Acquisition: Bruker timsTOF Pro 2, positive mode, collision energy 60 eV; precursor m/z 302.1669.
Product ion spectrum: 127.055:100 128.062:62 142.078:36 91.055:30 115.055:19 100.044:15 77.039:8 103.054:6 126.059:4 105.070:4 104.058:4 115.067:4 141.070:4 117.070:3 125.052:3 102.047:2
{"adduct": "[M+H]+", "formula": "C17H20FN3O", "groups": "alcohol; benzene ring; pyrimidine; aryl fluoride", "smiles": "CCc1ncnc(NCC2(c3ccccc3)CC(O)C2)c1F"}
